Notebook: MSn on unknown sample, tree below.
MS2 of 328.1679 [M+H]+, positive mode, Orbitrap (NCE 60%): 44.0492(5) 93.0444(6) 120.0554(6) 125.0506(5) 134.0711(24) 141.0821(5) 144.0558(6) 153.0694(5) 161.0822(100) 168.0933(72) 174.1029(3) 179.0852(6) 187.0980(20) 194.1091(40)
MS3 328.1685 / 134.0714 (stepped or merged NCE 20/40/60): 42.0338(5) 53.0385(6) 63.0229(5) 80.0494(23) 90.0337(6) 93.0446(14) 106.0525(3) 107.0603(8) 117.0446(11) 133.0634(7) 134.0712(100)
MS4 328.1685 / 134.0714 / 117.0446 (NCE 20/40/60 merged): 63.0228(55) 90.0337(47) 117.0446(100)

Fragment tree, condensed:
C16H19FN7+, minus C9H11FN4 gives C7H8N3+, minus H3N gives C7H5N2+
Determine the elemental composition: C16H18FN7
Structural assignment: CCc1ncnc(N2CCN(c3ncnc4cc[nH]c34)CC2)c1F
